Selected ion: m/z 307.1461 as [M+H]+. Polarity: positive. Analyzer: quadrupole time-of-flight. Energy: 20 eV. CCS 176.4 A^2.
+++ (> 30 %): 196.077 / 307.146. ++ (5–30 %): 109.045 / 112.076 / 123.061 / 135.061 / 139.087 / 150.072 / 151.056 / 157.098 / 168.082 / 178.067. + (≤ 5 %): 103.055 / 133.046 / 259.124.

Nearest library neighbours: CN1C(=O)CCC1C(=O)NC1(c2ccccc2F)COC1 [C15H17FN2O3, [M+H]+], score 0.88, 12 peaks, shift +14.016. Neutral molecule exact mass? 306.1380. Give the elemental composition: C16H19FN2O3. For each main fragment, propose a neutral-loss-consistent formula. 196.077 C10H11FNO2+, 168.082 C9H11FNO+, 157.098 C7H13N2O2+, 151.056 C9H8FO+, 112.076 C6H10NO+. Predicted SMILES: CC1CC(=O)NC(C(=O)NC2(c3ccccc3F)COC2)C1.
